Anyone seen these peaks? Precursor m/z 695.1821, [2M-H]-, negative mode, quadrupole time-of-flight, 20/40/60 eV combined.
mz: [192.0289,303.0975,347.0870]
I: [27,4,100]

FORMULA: C17H17FN2O3S
SMILES: c1(Cc2ncc(C(=O)N3CCC(C)(C(=O)O)C3)s2)ccc(F)cc1
NAME: 1-{2-[(4-fluorophenyl)methyl]-1,3-thiazole-5-carbonyl}-3-methylpyrrolidine-3-carboxylic acid
